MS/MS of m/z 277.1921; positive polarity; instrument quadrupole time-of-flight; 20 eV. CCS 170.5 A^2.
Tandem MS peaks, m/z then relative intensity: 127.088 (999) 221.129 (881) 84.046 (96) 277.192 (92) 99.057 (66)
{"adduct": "[M+H]+", "formula": "C16H24N2O2", "smiles": "CC(C)(C)c1ccccc1OCCNC(=O)N1CCC1"}
